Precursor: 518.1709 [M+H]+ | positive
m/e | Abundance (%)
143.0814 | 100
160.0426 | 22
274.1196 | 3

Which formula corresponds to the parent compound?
C23H27N5O7S
Into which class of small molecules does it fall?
Amino acids, peptides, and analogues
In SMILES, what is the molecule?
CCN1CCN(C(=O)NC(C(=O)NC2C(=O)N3C2SC(C)(C)C3C(=O)O)c2ccccc2)C(=O)C1=O
Which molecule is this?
piperacillin
Instrument:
Orbitrap ID-X
Which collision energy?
NCE 15
